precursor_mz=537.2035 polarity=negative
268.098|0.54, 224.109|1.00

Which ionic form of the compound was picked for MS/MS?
[2M-H]-
Exact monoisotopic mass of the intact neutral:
269.1052
Elemental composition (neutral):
C16H15NO3
Major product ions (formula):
268.098 C16H14NO3-; 224.109 C15H14NO-
double_bond_equivalents:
10
Substructures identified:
carboxylic acid, amide, benzene ring
Proposed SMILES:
c1(NC(=O)c2cccc(C)c2)cccc(CC(=O)O)c1
Instrument:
Bruker timsTOF Pro 2
Which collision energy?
20 eV
CCS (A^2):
222.1
